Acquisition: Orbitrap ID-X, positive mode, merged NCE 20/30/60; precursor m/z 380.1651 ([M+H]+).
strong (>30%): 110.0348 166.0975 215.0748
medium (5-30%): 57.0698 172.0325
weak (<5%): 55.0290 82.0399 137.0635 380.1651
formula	C18H23ClFN5O
fragments	215.0748 C10H13ClFN2+, 172.0325 C8H8ClFN+, 166.0975 C8H12N3O+, 110.0348 C4H4N3O+, 57.0698 C4H9+
diagnostic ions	57.0698 = butyl cation
smiles	CC(C)Cn1cc(NC(=O)N2CCN(c3ccc(F)cc3Cl)CC2)cn1
